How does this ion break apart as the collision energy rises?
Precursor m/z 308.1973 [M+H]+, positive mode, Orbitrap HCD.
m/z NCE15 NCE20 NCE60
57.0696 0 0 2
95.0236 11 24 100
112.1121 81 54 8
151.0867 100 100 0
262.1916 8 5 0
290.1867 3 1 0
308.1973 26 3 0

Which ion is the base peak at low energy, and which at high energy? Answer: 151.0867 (C8H11N2O+) and 95.0236 (C4H3N2O+), respectively.
Fragments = 151.0867 C8H11N2O+, 112.1121 C7H14N+, 95.0236 C4H3N2O+
Formula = C16H25N3O3
Smiles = CC(C)(C)n1cc(C(=O)NC2(C(=O)O)CCCCCC2)cn1
